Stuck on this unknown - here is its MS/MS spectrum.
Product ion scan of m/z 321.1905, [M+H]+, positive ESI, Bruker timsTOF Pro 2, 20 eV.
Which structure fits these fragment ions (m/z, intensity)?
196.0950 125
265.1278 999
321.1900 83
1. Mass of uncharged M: 320.1824
2. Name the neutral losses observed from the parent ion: C4H8 (butene) to 265.1278
3. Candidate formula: C14H23F3N4O
4. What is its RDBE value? 4
5. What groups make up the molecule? tertiary amine; morpholine; trifluoromethyl
6. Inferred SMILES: CC1(C)CN(Cc2ncnn2C(C)(C)C)CC(C(F)(F)F)O1
